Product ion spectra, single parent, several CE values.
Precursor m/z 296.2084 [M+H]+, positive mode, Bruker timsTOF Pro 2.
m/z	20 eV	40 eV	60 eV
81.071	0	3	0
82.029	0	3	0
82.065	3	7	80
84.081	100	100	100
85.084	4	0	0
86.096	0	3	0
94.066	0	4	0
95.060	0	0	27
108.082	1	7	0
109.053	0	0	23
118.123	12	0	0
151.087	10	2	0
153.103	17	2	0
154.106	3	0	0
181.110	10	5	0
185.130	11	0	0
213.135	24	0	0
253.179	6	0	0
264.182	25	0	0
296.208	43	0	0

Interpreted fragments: 264.182 C13H22N5O+, 213.135 C9H17N4O2+, 118.123 C6H16NO+, 109.053 C4H5N4+, 84.081 C5H10N+, 82.065 C5H8N+. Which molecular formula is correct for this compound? C14H25N5O2. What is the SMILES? COCC(NC(=O)c1cn(C2CCNCC2)nn1)C(C)C.
